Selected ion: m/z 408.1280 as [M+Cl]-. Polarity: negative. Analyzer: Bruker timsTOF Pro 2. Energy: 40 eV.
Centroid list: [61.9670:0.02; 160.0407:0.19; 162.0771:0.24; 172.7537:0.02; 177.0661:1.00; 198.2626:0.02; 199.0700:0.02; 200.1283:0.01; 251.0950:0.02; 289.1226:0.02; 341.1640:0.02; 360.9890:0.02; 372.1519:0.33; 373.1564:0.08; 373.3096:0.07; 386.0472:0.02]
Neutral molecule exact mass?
373.1602
What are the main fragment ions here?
372.1519 C20H20F2N3O2-, 177.0661 C9H9N2O2-, 162.0771 C9H10N2O-, 160.0407 C9H6NO2-
Molecular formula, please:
C20H21F2N3O2
Can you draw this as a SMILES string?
CN1CCC(NC(=O)CNC(=O)c2ccccc2)C1c1ccc(F)c(F)c1
